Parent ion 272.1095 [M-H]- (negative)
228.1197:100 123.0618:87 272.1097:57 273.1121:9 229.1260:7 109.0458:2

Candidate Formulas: C7H18F2N5O2P (+0.6 ppm), C16H16FNO2 (+1.0 ppm), C11H19N3O3S (+7.6 ppm); 23 CHNOPSFCl formulas within 10 ppm
Formula: C16H16FNO2
Precursor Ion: C16H15FNO2-
Fragments: 228.1197 C15H15FN-; 123.0618 C8H8F-
Groups: carboxylic acid; secondary amine; benzene ring; aryl fluoride
Smiles: Cc1cc(CNCc2ccc(C(=O)O)cc2)ccc1F
Name: 4-({[(4-fluoro-3-methylphenyl)methyl]amino}methyl)benzoic acid
Instrument: Bruker timsTOF Pro 2
Collision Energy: 20/40/60 eV combined
Ccs: 176.4
